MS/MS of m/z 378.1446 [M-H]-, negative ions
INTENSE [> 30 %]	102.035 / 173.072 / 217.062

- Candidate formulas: C13H22F5N3O4 (-3.1 ppm), C21H21N3O4 (-3.5 ppm), C13H25F4N3O3S (-9.0 ppm); 94 CHNOPSFCl formulas within 10 ppm
- Identify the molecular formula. C21H21N3O4
- Major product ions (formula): 217.062 C11H9N2O3-, 173.072 C10H9N2O-, 102.035 C7H4N-
- Write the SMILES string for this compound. CCn1nc(C(=O)OCC(=O)Nc2cc(C)ccc2C)c2ccccc2c1=O
- Known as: [(2,5-dimethylphenyl)carbamoyl]methyl 3-ethyl-4-oxo-3,4-dihydrophthalazine-1-carboxylate
- Instrument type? Bruker timsTOF Pro 2
- Collision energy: stepped 20/40/60 eV
- CCS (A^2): 196.6
